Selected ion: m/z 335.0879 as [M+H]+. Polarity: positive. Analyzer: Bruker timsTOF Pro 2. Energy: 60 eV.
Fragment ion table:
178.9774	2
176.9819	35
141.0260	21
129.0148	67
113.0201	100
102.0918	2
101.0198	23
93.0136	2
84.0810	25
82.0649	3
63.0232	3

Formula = C13H16F2N2O4S
Smiles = O=C(CNS(=O)(=O)c1c(F)cccc1F)N1CCC(O)CC1
